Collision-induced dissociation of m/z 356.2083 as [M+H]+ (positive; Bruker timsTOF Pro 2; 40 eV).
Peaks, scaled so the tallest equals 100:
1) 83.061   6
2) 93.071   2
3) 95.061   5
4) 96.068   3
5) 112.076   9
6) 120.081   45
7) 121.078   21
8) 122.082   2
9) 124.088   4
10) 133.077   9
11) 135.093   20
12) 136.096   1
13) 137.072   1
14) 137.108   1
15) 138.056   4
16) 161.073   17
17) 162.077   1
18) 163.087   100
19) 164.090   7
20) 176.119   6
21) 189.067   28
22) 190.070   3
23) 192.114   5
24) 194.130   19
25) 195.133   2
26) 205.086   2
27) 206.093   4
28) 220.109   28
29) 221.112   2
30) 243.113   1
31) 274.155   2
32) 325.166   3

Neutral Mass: 355.2008
Precursor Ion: C19H26N5O2+
Fragments: 220.109 C11H14N3O2+; 163.087 C9H11N2O+; 120.081 C8H10N+
Formula: C19H25N5O2
Rdbe: 10
Groups: amide, lactam, pyridine, imidazole
Smiles: c1(CNC(=O)C2CCC(=O)N(C)C2c2nccn2C)cnc(C)cc1C
